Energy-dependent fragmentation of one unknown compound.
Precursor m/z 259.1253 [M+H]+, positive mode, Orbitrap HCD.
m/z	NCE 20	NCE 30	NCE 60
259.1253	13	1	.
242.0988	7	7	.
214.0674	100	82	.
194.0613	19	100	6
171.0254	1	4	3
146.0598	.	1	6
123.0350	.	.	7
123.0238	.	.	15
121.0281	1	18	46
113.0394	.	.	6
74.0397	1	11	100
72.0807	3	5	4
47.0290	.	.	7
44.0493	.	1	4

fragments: 214.0674 C10H10F2NO2+; 194.0613 C10H9FNO2+; 123.0238 C7H4FO+; 121.0281 C7H5O2+
formula: C12H16F2N2O2
smiles: CCNCCNC(=O)c1ccccc1OC(F)F
